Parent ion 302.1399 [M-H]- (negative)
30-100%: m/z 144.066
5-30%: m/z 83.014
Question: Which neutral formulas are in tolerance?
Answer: C17H21NO4 (+0.4 ppm), C14H22FNO5 (-3.4 ppm), C18H22FNS (+4.9 ppm), C11H23F2NO6 (-7.1 ppm), C15H20F3NO2 (+8.5 ppm); 23 CHNOPSFCl formulas within 10 ppm
Question: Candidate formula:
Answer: C17H21NO4
Question: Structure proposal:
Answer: O=C(O)CC1COCCN1C(=O)C1CCCc2ccccc21
Question: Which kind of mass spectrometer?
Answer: Bruker timsTOF Pro 2
Question: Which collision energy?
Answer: 40 eV
Question: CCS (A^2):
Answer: 174.8
